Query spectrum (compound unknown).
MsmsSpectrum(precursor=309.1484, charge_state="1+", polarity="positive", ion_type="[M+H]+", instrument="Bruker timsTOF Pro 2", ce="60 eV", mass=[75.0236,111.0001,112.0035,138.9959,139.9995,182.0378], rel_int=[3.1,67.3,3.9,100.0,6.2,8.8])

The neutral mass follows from [M+H]+ as 309.1484 - 1.0073 = 308.1411 Da.
formula_candidates=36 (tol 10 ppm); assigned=C15H21ClN4O; error=+2.4 ppm; rdbe=7
My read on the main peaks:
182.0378 C9H9ClNO+, loss of C6H13N3
138.9959 C7H4ClO+, loss of C8H18N4
111.0001 C6H4Cl+, loss of C9H18N4O
75.0236 C6H3+, loss of C9H19ClN4O
Rough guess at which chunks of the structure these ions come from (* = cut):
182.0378 *CCNC(=O)c1ccc(Cl)cc1
138.9959 *C(=O)c1ccc(Cl)cc1
111.0001 *c1ccc(Cl)cc1
75.0236 *c1ccc(*)cc1
Record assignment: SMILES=O=C(NCCN=C(N)NCC1CCC1)c1ccc(Cl)cc1; formula=C15H21ClN4O
